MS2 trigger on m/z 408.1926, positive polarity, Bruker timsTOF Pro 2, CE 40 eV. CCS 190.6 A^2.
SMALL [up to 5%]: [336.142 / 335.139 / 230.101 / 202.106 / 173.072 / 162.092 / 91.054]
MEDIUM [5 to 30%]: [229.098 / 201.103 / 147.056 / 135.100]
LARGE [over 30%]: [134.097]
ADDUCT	[M+H]+
NEUTRAL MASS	407.1845
PRECURSOR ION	C23H26N3O4+
FORMULA	C23H25N3O4
RDBE	13
SMILES	C(OC(=O)C1CCN(c2nc3ccccc3o2)CC1)(C(=O)N(C)C)c1ccccc1
